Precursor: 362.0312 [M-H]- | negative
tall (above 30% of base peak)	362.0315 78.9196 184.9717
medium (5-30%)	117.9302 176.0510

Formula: C16H15BrFN3O
Diagnostic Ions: 78.9196 = bromide
Smiles: n1[nH]c(C(=O)NC2CC2c2cccc(F)c2)c(Br)c1C1CC1
Instrument: Bruker timsTOF Pro 2
Collision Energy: 20/40/60 eV combined
Ccs: 183.1
